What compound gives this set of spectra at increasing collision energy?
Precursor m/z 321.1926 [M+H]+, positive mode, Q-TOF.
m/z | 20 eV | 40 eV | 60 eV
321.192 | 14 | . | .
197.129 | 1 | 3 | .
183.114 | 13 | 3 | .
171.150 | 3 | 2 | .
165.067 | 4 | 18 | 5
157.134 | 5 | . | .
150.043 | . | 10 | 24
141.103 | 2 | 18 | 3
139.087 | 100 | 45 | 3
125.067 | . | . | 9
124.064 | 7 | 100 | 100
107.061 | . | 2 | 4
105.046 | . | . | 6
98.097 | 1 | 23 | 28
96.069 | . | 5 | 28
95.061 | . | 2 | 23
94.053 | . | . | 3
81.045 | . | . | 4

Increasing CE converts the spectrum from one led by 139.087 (C7H11N2O+) to one led by 124.064 (C6H8N2O+).
FRAGMENTS	183.114 C9H15N2O2+, 165.067 C8H9N2O2+, 150.043 C7H6N2O2+, 141.103 C7H13N2O+, 139.087 C7H11N2O+, 124.064 C6H8N2O+, 98.097 C6H12N+, 96.069 C5H8N2+
FORMULA	C16H24N4O3
SMILES	COc1ncc(C)cc1NC(=O)NCC1CCN(C(C)=O)CC1
